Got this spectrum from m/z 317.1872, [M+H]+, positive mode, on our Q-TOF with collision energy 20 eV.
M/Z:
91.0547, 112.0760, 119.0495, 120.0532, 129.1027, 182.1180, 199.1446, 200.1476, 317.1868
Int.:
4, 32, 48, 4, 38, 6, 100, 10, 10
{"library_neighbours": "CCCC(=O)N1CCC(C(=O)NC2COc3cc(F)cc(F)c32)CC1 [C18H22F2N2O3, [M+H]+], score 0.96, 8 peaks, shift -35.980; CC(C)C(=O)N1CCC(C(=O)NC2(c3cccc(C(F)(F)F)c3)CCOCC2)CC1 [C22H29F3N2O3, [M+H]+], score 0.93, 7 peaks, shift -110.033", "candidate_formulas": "C18H24N2O3 (+3.9 ppm), C16H21FN6 (-4.0 ppm), C13H22F2N6O (-7.6 ppm), C15H25F5O (-8.3 ppm); 26 CHNOPSFCl formulas within 10 ppm", "formula": "C18H24N2O3", "diagnostic_ions": "91.0547 = benzyl/tropylium", "smiles": "CC(C)C(=O)N1CCC(C(=O)NC2COc3ccccc32)CC1"}
